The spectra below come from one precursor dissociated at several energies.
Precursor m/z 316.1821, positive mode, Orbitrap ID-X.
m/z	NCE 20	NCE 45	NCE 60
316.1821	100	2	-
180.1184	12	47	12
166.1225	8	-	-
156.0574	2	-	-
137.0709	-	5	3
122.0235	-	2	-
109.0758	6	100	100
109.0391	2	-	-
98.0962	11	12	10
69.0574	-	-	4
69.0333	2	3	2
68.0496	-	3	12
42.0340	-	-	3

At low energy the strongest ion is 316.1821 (C18H23FN3O+), but at high energy 109.0758 (C6H9N2+) outgrows it.
ADDUCT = [M+H]+
FRAGMENTS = 180.1184 C11H15FN+; 109.0758 C6H9N2+; 98.0962 C6H12N+; 68.0496 C4H6N+
FORMULA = C18H22FN3O
SMILES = Cc1n[nH]c(C)c1CC(=O)N1CCC(c2ccccc2F)CC1
